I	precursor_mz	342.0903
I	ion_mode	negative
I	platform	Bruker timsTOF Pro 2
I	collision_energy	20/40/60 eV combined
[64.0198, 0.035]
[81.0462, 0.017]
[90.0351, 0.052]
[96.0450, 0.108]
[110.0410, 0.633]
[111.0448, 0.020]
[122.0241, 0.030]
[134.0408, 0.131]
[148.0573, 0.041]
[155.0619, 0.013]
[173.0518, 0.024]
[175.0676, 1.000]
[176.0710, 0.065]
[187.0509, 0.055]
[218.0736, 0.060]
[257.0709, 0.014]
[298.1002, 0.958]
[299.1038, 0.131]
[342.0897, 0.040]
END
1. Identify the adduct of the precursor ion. [M-H]-
2. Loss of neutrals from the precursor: CO2 (carbon dioxide) to 298.1002
3. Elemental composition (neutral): C17H14FN3O4
4. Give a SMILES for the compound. Cc1c(C(=O)NCc2ccc(C(=O)O)o2)cnn1-c1ccc(F)cc1
5. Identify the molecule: 5-({[1-(4-fluorophenyl)-5-methyl-1H-pyrazol-4-yl]formamido}methyl)furan-2-carboxylic acid
